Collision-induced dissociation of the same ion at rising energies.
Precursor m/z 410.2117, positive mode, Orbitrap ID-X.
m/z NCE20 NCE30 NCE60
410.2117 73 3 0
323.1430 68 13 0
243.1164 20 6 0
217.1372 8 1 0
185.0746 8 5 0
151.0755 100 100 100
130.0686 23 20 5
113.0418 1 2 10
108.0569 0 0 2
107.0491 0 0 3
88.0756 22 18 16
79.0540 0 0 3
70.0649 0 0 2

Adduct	[M+H]+
Formula	C20H31N3O4S
Smiles	COc1ccc(CNC(=O)NCC2(N3CCOCC3)CCSCC2)cc1OC
